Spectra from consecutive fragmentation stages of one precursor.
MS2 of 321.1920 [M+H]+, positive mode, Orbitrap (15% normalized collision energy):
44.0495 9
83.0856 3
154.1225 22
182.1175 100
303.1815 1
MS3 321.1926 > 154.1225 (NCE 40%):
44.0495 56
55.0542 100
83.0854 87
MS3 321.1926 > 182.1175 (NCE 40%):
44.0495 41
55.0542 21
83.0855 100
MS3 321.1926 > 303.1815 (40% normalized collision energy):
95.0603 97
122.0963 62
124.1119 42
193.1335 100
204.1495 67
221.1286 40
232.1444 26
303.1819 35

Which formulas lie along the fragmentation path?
C16H25N4O3+ -(C7H9N3O2)-> C9H16NO+
C16H25N4O3+ -(C6H9N3O)-> C10H16NO2+
C16H25N4O3+ -(H2O)-> C16H23N4O2+
{"formula": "C16H24N4O3", "smiles": "CC(NC(=O)C1CCCCC1)C(=O)NCc1nc(C2CC2)no1"}
